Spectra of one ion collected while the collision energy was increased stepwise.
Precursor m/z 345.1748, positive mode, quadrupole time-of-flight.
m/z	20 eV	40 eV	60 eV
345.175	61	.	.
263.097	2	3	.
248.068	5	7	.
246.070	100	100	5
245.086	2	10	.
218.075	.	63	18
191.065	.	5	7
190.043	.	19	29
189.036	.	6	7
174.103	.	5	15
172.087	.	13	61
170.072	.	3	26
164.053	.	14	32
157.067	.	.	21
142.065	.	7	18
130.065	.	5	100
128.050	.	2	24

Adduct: [M+H]+
Fragments: 246.070 C12H12N3OS+; 245.086 C12H13N4S+; 218.075 C11H12N3S+; 190.043 C9H8N3S+; 174.103 C10H12N3+; 172.087 C10H10N3+; 170.072 C10H8N3+; 157.067 C8H13OS+
Formula: C18H24N4OS
Smiles: n1ncn(-c2ccccc2CC)c1SCC(=O)NC1CCCCC1
Name: N-cyclohexyl-2-{[4-(2-ethylphenyl)-4H-1,2,4-triazol-3-yl]sulfanyl}acetamide
